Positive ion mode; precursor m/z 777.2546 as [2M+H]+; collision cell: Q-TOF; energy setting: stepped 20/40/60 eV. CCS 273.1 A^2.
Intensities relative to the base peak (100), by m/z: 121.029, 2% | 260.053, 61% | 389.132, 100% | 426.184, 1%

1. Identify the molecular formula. C20H18F2N2O4
2. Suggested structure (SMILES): O=C(Nc1ccc(C(=O)N2CCC(C(=O)O)CC2)cc1)c1cc(F)ccc1F
3. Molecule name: 1-[4-(2,5-difluorobenzamido)benzoyl]piperidine-4-carboxylic acid
